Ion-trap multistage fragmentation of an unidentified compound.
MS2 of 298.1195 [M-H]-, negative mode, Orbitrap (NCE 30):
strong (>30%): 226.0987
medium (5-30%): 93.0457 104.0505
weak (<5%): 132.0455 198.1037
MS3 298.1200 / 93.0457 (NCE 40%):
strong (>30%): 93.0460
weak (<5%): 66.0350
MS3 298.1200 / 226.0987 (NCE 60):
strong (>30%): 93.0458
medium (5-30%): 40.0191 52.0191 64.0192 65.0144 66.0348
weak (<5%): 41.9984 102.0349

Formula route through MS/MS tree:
C16H16N3O3-, minus C11H11NO3 gives C5H5N2-
C16H16N3O3-, minus C3H4O2 gives C13H12N3O-
{"formula": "C16H17N3O3", "smiles": "c1c(C)ncnc1C(=O)N(CCC(=O)O)Cc1ccccc1"}
